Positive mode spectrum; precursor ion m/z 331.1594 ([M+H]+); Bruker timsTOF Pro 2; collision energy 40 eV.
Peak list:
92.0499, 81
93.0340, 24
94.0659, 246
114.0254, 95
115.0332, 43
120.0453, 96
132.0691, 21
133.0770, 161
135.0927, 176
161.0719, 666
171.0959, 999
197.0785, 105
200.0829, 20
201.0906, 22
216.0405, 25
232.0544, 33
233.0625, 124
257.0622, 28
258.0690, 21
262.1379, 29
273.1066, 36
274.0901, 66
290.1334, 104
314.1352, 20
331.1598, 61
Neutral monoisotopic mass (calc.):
330.1514
Precursor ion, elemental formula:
C17H23N4OS+
Can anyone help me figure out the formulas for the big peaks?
171.0959 C8H15N2S+; 161.0719 C9H9N2O+; 135.0927 C8H11N2+; 133.0770 C8H9N2+; 114.0254 C4H6N2S+
Suggest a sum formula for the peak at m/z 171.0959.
C8H15N2S+
Determine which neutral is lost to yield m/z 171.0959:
C9H8N2O
Which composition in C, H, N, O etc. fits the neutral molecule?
C17H22N4OS
IHD?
9
Which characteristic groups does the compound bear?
amide, thiazole, pyrimidine
Top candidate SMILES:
Cc1ncc(C(=O)Nc2nc(CC(C)(C)C)cs2)c(C2CC2)n1
